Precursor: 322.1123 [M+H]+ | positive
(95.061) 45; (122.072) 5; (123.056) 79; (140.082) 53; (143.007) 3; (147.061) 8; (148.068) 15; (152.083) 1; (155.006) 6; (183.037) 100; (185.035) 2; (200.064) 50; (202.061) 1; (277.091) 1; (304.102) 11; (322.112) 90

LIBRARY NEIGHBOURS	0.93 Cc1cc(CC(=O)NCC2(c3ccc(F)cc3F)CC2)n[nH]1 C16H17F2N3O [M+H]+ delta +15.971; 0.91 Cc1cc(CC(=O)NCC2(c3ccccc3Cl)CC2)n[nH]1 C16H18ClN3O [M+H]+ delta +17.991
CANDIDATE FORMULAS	C16H17ClFN3O (+1.9 ppm), C8H21ClFN5O3S (+3.9 ppm), C9H14ClF2N9 (+6.7 ppm); 50 CHNOPSFCl formulas within 10 ppm
FORMULA	C16H17ClFN3O
SMILES	Cc1cc(CC(=O)NCC2(c3ccc(F)cc3Cl)CC2)n[nH]1
INSTRUMENT	Bruker timsTOF Pro 2
COLLISION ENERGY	20 eV
CCS	172.9
